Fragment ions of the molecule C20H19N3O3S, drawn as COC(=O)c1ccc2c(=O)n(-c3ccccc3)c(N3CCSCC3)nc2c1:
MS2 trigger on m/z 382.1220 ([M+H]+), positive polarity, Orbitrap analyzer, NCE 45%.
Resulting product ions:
87.026 45
279.076 999
308.103 222
322.118 131
354.090 167
382.122 258
